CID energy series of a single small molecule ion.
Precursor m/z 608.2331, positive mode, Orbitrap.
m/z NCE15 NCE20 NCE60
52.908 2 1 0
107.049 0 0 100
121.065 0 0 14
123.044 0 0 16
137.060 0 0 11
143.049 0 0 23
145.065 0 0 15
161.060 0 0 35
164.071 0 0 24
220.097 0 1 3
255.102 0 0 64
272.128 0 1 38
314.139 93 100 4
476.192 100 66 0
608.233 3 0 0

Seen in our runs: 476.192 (C24H30NO9+) tops the low-energy scan, 107.049 (C7H7O+) tops the high-energy scan.
Anyone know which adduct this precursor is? [M+H]+. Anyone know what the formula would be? C29H37NO13. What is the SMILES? CC(=O)N1CCc2ccc(O)c(OC3OC(COC4OCC(O)(CO)C4O)C(O)C(O)C3O)c2C1Cc1ccc(O)cc1.
